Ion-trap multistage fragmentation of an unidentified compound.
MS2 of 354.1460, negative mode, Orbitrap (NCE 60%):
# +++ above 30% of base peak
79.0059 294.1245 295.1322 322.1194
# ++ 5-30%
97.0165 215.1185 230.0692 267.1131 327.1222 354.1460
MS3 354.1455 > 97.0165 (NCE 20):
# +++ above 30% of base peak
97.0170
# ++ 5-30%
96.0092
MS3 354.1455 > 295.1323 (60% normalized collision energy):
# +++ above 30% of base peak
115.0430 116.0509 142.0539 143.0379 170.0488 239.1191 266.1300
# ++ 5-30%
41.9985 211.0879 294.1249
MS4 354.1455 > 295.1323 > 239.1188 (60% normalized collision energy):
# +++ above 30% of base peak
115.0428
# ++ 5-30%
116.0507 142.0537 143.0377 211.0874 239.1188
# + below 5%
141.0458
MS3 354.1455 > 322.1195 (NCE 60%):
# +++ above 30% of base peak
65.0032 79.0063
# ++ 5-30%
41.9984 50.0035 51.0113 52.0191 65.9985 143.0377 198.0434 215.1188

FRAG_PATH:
C19H20N3O4- -(CH4O)-> C18H16N3O3-
By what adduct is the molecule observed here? [M-H]-. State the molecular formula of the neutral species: C19H21N3O4. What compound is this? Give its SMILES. COC(=O)Cc1cc(=O)n(-c2ccc(C(=O)N3C4CCC3CC4)cc2)[nH]1.
